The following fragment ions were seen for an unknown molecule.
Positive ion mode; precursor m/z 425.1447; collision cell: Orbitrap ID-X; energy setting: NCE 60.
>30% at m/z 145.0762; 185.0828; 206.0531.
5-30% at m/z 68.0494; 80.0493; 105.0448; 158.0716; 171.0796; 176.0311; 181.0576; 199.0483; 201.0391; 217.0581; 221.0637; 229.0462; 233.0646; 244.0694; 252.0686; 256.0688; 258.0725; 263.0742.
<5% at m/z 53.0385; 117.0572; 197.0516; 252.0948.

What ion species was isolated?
[M+H]+
Formula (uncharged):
C20H15F3N8
Which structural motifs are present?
benzene ring; pyrazole; aryl fluoride
Can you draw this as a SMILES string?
Cn1cc2cc(C(F)(F)c3nnc4ccc(-c5cnn(C6CC6)c5)nn34)c(F)cc2n1
Any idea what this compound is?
Bozitinib
